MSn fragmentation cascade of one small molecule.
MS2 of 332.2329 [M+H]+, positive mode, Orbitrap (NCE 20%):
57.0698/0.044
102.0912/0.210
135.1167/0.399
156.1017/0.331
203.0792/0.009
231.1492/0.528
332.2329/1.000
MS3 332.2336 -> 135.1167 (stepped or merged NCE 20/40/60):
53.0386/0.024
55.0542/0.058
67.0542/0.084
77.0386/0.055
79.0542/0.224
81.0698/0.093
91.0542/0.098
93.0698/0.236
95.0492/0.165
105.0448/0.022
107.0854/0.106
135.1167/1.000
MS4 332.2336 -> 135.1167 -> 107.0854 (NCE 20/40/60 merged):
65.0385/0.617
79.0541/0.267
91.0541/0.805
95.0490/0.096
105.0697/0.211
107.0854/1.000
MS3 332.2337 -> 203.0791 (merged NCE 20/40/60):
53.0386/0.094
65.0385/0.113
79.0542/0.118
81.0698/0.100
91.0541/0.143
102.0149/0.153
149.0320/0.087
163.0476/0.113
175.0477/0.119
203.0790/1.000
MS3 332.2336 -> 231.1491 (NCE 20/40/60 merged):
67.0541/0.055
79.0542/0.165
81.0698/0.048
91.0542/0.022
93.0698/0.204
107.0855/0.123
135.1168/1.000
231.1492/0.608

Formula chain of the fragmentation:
C19H30N3O2+ -(C9H15N3O2)-> C10H15+ -(C2H4)-> C8H11+
C19H30N3O2+ -(C5H11NO)-> C14H19N2O+
- Which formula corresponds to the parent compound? C19H29N3O2
- What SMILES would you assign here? CC(C)(C)C(=O)NCCc1nc(C23CC4CC(CC(C4)C2)C3)no1
